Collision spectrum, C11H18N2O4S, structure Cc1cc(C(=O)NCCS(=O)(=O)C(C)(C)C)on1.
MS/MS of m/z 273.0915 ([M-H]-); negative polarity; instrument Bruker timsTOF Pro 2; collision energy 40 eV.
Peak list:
moz: [63.962, 121.033, 78.985]
height: [100, 79, 35]
ann: ["O2S-", "C4H9O2S-", "CH3O2S-"]
